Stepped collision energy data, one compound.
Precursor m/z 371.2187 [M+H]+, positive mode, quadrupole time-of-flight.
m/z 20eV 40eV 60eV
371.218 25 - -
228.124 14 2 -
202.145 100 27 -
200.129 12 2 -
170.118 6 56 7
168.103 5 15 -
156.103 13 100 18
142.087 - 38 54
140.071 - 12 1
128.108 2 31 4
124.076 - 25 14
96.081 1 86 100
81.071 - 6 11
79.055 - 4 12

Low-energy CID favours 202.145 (C10H20NO3+), whereas high-energy CID favours 96.081 (C6H10N+).
{"fragments": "228.124 C11H18NO4+, 202.145 C10H20NO3+, 200.129 C10H18NO3+, 170.118 C9H16NO2+, 168.103 C9H14NO2+, 156.103 C8H14NO2+, 142.087 C7H12NO2+, 140.071 C7H10NO2+", "formula": "C18H30N2O6", "smiles": "CCOC(=O)C1(COC)CCN(C(=O)NC2CCC(C(=O)O)CC2)CC1"}
